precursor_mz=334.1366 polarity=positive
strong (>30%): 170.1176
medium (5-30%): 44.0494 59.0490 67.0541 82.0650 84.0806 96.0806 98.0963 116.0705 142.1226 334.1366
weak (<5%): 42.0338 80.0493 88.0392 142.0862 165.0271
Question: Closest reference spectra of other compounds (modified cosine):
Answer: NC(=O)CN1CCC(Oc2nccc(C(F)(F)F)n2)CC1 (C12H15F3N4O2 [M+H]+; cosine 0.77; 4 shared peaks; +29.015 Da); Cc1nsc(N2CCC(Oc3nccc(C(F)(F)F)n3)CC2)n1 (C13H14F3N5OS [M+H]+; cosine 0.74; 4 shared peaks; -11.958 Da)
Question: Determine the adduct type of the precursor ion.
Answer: [M+H]+
Question: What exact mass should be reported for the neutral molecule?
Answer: 333.1300
Question: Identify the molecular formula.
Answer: C14H18F3N3O3
Question: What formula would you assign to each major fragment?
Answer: 170.1176 C9H16NO2+, 116.0705 C5H10NO2+, 98.0963 C6H12N+, 96.0806 C6H10N+, 82.0650 C5H8N+, 67.0541 C5H7+, 59.0490 C3H7O+, 44.0494 C2H6N+
Question: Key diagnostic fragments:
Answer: 84.0806 = tetrahydropyridinium (piperidine type)
Question: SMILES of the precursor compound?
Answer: CCOCC(=O)N1CCC(Oc2nccc(C(F)(F)F)n2)CC1
Question: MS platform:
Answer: Orbitrap ID-X, MSn scans merged into one pseudo-MS2
Question: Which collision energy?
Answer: merged NCE 15/20/40/60
